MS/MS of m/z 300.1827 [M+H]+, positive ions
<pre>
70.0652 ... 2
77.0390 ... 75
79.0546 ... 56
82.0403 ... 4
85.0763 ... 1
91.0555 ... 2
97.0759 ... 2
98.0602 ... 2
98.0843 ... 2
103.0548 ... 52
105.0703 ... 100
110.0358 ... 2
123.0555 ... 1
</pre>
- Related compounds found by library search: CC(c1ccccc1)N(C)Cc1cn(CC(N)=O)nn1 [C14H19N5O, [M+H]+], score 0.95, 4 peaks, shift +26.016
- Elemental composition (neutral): C16H21N5O
- Top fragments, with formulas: 105.0703 C8H9+; 103.0548 C8H7+; 82.0403 C3H4N3+; 79.0546 C6H7+; 77.0390 C6H5+
- Molecular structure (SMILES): O=C(Cn1cncn1)N1CCN(CCc2ccccc2)CC1
- MS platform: Bruker timsTOF Pro 2
- Collision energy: 60 eV
- Collision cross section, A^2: 168.6
